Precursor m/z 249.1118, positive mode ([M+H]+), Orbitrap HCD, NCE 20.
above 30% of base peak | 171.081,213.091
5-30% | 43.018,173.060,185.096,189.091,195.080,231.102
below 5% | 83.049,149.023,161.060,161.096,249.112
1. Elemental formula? C14H16O4
2. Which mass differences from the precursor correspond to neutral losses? H2O (water) to 231.102; H4O2 (two waters) to 213.091
3. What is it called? 3-(4-Oxopentyl)-8-hydroxy-3,4-dihydro-1H-2-benzopyran-1-one
4. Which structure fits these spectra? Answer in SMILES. C(CCC(C)=O)C1Cc2cccc(O)c2C(=O)O1
5. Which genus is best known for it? Penicillium
